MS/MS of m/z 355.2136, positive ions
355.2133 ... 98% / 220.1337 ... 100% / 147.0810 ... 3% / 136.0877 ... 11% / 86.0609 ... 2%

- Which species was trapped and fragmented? [M+H]+
- Formulas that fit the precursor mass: C17H35FO2S2 (+0.2 ppm), C20H26N4O2 (+2.1 ppm), C16H31FO7 (+2.7 ppm), C19H31ClN2O2 (-3.1 ppm), C14H31ClN4O4 (+8.3 ppm); 39 CHNOPSFCl formulas within 10 ppm
- Elemental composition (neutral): C20H26N4O2
- Precursor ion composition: C20H27N4O2+
- Anyone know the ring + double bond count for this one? 10
- Structure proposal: CCC(Nc1ccnc(C2CC2)n1)c1ccccc1OCC(=O)N(C)C
- Instrument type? Bruker timsTOF Pro 2
- CE: 20 eV
- Collision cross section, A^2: 190.6
